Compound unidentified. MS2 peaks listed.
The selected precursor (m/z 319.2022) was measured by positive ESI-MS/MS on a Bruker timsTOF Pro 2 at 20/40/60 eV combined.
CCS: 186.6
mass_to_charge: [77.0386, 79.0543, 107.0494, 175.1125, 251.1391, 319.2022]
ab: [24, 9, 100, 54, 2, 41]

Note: [M+H]+ assumed; M = 319.2022 - 1.0073 = 318.1949 Da.
Within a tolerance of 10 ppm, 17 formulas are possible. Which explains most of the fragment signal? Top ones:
C18H26N2O3 +1.8 ppm, 100%
C16H23FN6 -6.0 ppm, 99%
C11H23FN8O2 +6.7 ppm, 100%
Coverage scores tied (C18H26N2O3, C11H23FN8O2); formula set to C18H26N2O3 (+1.8 ppm, RDBE 7).
Assign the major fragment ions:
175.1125 C12H15O+, loss of C6H12N2O2
107.0494 C7H7O+, loss of C11H20N2O2
79.0543 C6H7+, loss of C12H20N2O3
77.0386 C6H5+, loss of C12H22N2O3; phenyl
Final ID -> CC1CN(Cc2cccc(OC3CCCC3)c2)CC(C(N)=O)O1 | C18H26N2O3
